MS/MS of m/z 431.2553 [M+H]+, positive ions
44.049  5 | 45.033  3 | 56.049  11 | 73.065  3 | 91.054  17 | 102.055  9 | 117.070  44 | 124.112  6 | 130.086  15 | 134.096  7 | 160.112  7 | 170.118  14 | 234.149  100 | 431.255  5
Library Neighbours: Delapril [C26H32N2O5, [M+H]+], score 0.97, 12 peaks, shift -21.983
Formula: C24H34N2O5
Fragments: 234.149 C14H20NO2+, 117.070 C9H9+, 91.054 C7H7+
Class: Amino acids, peptides, and analogues
Name: trandolapril
Smiles: CCOC(=O)C(CCc1ccccc1)NC(C)C(=O)N1C(C(=O)O)CC2CCCCC21
Instrument: Orbitrap ID-X
Collision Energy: merged NCE 20/30/60
